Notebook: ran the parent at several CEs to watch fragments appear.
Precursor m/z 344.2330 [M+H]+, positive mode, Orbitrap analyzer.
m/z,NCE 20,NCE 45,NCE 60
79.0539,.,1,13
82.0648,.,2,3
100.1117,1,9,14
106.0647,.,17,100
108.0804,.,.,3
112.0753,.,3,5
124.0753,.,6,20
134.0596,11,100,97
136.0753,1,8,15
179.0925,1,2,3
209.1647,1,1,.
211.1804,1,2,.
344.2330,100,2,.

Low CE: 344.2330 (C20H30N3O2+) most intense. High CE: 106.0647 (C7H8N+) most intense.
Question: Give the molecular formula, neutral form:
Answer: C20H29N3O2
Question: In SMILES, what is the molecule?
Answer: Cc1ccc(C(=O)N2CCC(C(=O)N3CCC(C)CC3)CC2)c(C)n1
